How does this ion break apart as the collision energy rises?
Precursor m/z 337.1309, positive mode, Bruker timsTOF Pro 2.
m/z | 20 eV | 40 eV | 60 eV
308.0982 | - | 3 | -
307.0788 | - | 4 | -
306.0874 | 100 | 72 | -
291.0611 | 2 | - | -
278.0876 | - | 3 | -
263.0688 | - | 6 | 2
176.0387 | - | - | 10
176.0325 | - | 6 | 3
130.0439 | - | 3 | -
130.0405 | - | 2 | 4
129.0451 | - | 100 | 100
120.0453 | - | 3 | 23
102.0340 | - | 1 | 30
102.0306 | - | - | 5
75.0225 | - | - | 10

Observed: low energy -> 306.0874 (C17H12N3O3+) base peak; high energy -> 129.0451 (C8H5N2+) base peak.
Precursor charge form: [M+H]+. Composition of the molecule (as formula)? C18H16N4O3. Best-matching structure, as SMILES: CNC(=O)c1cc(OC)ccc1NC(=O)c1cnc2ccccc2n1.
